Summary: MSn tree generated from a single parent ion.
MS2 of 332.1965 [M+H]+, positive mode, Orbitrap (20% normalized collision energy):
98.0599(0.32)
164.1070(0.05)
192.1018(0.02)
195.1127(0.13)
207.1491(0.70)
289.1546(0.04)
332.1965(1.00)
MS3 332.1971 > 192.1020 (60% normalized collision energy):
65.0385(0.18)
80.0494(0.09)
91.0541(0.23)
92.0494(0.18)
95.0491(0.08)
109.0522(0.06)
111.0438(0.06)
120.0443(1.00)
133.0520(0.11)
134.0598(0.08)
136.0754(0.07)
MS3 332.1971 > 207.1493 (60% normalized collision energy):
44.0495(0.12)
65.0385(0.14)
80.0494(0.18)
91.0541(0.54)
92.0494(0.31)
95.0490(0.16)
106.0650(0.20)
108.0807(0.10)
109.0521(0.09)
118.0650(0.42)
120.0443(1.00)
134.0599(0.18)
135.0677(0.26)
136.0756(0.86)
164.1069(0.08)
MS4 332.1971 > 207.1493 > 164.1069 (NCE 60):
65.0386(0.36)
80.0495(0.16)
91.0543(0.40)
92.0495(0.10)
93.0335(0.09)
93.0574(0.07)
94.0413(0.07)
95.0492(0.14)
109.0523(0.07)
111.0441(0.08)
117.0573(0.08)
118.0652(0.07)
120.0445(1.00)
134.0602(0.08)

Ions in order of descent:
C18H26N3O3+ -(C6H7NO2)-> C12H19N2O+ -(C2H5N)-> C10H14NO+
Q: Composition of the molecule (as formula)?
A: C18H25N3O3
Q: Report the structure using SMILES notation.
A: CCOc1ccccc1N1CCN(C(=O)C2CCCC(=O)N2)CC1
